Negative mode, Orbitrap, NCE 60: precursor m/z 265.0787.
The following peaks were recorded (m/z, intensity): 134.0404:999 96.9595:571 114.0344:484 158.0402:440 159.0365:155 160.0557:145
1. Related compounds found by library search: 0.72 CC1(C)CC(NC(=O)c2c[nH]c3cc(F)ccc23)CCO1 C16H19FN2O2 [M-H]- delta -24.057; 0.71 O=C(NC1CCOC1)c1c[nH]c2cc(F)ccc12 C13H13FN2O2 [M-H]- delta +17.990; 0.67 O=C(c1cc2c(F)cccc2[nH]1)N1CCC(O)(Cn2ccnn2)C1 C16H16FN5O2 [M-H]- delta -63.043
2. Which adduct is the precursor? [M-H]-
3. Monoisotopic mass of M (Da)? 266.0867
4. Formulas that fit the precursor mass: C8H13ClF2N6 (+0.6 ppm), C13H12F2N2O2 (-2.7 ppm), C8H18N4O2S2 (-4.3 ppm); 12 CHNOPSFCl formulas within 5 ppm
5. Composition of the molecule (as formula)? C13H12F2N2O2
6. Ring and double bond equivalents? 8
7. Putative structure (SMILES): Cc1nn(-c2ccc(F)cc2F)c(C)c1CC(=O)O
